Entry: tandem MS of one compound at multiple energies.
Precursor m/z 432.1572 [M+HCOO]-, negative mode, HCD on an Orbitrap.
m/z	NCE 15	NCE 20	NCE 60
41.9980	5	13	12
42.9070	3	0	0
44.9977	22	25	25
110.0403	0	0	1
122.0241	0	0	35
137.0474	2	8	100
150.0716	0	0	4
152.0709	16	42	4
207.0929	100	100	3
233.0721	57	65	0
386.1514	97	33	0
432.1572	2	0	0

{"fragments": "386.1514 C20H21FN3O4-; 137.0474 C7H7NO2-; 122.0241 C6H4NO2-; 41.9980 CNO-", "formula": "C20H22FN3O4", "smiles": "COc1cccc(NC(=O)NCC2CC(=O)N(c3ccc(F)cc3)C2)c1OC"}
